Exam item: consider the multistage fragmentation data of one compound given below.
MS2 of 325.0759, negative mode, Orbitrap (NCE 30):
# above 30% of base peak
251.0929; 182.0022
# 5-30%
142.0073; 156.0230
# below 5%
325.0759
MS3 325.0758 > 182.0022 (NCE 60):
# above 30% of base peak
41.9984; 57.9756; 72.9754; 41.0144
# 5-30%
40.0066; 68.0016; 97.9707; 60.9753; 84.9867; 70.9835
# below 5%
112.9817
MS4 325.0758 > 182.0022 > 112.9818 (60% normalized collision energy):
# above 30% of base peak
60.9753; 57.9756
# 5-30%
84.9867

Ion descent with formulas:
C16H13N4O2S- -(C10H9N)-> C6H4N3O2S- -(C3H3NO)-> C3HN2OS-
How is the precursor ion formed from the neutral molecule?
[M-H]-
Molecular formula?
C16H14N4O2S
Top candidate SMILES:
Cc1n[nH]c(SCC(=O)Nc2ccc3ccccc3c2)nc1=O
